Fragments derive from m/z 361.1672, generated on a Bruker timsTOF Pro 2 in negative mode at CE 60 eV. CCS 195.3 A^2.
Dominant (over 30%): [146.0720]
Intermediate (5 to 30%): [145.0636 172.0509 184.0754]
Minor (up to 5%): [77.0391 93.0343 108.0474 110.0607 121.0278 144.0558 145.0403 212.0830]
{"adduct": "[M-H]-", "neutral_mass": "362.1743", "precursor_ion": "C21H21N4O2-", "fragments": "184.0754 C12H10NO-; 172.0509 C9H6N3O-; 146.0720 C8H8N3-", "formula": "C21H22N4O2", "rdbe": "13", "groups": "amide; benzene ring; pyridine; piperidine; imidazole", "smiles": "Cc1cn2cc(NC(=O)C3CCCCN3C(=O)c3ccccc3)ccc2n1"}
